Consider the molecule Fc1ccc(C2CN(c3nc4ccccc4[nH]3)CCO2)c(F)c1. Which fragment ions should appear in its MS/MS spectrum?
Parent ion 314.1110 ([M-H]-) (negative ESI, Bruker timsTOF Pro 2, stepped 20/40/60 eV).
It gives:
93.0151 ... 15 [C6H2F-]
113.0212 ... 7 [C6H3F2-]
117.0465 ... 8
131.0504 ... 16 [C9H7O-]
132.0569 ... 11 [C7H6N3-]
133.0415 ... 6
142.0414 ... 7 [C8H4N3-]
144.0569 ... 7 [C8H6N3-]
155.0315 ... 9 [C8H5F2O-]
158.0730 ... 38
172.0886 ... 17
200.0832 ... 8 [C11H10N3O-]
223.0682 ... 23
248.0639 ... 5
250.0797 ... 33
264.0949 ... 12
276.0944 ... 11 [C17H11FN3-]
294.1050 ... 52 [C17H13FN3O-]
296.1010 ... 9 [C17H12F2N3-]
314.1112 ... 100 [C17H14F2N3O-]
